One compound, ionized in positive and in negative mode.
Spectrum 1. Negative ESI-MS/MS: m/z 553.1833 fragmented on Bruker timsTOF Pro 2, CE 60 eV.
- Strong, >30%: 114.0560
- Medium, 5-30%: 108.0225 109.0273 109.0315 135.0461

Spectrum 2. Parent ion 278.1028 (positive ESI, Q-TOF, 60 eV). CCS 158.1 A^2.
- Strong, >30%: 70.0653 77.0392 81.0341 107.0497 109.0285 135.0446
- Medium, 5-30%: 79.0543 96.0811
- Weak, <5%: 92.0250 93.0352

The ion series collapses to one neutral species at 277.0953 from 553.1833 as [2M-H]-; 277.0955 from 278.1028 as [M+H]+.
{"formula": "C14H15NO5", "fragments": "from the [2M-H]- precursor, 135.0461 C8H7O2-, 114.0560 C5H8NO2-, 109.0315 C6H5O2-, 108.0225 C6H4O2-", "smiles": "O=C(O)C1CCCN1C(=O)C1COc2ccccc2O1"}
